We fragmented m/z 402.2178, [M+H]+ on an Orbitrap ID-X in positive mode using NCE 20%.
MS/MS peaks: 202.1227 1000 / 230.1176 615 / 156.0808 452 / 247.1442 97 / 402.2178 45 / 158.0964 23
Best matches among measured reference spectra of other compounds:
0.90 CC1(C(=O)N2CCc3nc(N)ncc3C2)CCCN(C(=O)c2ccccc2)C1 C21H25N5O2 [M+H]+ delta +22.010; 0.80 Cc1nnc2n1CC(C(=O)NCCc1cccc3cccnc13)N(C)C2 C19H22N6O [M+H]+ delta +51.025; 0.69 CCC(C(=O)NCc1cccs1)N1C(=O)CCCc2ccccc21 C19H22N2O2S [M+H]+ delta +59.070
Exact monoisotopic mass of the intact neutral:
401.2103
Formula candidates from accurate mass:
C18H32F4NO2P (-0.4 ppm), C25H27N3O2 (+0.5 ppm), C20H28ClN7 (+2.6 ppm); 40 CHNOPSFCl formulas within 5 ppm
Give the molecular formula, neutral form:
C25H27N3O2
Fragment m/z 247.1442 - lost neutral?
C11H9N
Note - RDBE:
14
What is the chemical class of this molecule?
Amino acids, peptides, and analogues
Tentative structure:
CC(C)CC(C(=O)N1CCc2[nH]c3ccccc3c2C1)N1Cc2ccccc2C1=O
